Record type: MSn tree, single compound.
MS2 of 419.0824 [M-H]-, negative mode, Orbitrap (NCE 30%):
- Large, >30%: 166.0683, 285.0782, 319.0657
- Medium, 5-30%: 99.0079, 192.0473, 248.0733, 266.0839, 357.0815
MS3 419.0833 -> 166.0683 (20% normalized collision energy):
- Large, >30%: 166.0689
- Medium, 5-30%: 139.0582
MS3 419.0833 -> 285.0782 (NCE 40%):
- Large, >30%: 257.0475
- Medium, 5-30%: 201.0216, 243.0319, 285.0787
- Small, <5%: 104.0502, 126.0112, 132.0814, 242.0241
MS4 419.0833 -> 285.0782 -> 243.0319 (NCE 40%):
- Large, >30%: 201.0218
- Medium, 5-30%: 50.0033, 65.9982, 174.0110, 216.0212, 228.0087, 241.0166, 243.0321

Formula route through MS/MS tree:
C20H20ClN2O4S- -(C11H8ClNO4)-> C9H12NS-
{"formula": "C20H21ClN2O4S", "smiles": "CC1CCc2c(sc(NC(=O)CCC(=O)O)c2C(=O)Nc2ccc(Cl)cc2)C1"}
